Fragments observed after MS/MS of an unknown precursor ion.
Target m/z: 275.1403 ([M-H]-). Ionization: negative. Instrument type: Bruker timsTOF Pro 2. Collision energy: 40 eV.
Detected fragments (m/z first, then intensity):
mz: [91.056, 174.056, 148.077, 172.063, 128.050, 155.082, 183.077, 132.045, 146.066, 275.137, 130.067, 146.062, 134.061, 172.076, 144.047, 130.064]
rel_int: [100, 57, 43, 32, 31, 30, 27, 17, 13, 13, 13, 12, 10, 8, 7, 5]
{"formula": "C15H20N2O3", "groups": "amide; benzene ring", "smiles": "Cc1ccccc1C(=O)NCC(=O)NC1CCCOC1"}
